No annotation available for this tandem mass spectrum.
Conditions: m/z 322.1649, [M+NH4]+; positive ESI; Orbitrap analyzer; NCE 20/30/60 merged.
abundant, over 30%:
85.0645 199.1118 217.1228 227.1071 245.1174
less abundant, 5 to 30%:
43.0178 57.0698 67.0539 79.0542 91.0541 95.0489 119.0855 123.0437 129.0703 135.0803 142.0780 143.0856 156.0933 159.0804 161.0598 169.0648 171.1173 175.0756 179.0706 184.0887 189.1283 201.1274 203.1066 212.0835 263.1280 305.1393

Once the [M+NH4]+ adduct is accounted for, M = 322.1649 - 18.0338 = 304.1311 Da.
Tolerance 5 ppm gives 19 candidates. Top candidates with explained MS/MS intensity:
C17H20O5 0.0 ppm, 89%
C8H22FN4O5P -0.4 ppm, 74%
C10H20N6O3S -2.3 ppm, 84%
C11H21N4O4P +3.4 ppm, 85%
Alternative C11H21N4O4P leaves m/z 305.1393 unexplained; C17H20O5 annotates it as C17H21O5+.
The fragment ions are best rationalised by C17H20O5 (delta 0.0 ppm, RDBE 8).
Fragment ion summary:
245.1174 C15H17O3+, loss of C2H7NO2
227.1071 C15H15O2+, loss of C2H9NO3
217.1228 C14H17O2+, loss of C3H7NO3
199.1118 C14H15O+, loss of C3H9NO4
85.0645 C5H9O+, loss of C12H15NO4
Structural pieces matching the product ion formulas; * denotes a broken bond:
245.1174 *C1c2c(C)coc2C(=O)C23OC2CCC(C)C13C
Confirmed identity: 1,10-Epoxydecompositin, C17H20O5, CC(=O)OC1c2c(C)coc2C(=O)C23OC2CCC(C)C13C
